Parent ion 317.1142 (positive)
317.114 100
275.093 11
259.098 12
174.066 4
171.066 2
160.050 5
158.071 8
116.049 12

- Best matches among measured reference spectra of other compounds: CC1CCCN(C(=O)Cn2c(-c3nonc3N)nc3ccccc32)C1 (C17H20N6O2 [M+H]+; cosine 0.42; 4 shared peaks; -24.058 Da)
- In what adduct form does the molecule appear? [M+H]+
- Determine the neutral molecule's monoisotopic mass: 316.1073
- Formula: C17H12N6O
- Assigned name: 2-[2-(4-Amino-furazan-3-yl)-benzoimidazol-1-ylmethyl]-benzonitrile
- Enter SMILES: c1(N)nonc1-c1nc2ccccc2n1Cc1ccccc1C#N
- Which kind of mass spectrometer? Orbitrap ID-X
- Which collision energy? NCE 20
